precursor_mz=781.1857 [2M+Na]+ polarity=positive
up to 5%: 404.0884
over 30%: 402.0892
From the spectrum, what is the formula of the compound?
C20H17N3O3S
Which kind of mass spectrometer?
Bruker timsTOF Pro 2
Collision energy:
40 eV
Collision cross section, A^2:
270.6
